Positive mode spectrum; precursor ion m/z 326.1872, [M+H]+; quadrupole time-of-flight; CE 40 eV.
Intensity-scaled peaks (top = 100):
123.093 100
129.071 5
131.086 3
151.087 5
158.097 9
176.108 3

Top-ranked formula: C19H23N3O2. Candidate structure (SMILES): Cc1nn(C)c(C)c1CC(=O)N1CCC2(C1)OCc1ccccc12. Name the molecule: 1-{3H-spiro[2-benzofuran-1,3'-pyrrolidin]-1'-yl}-2-(1,3,5-trimethyl-1H-pyrazol-4-yl)ethan-1-one.
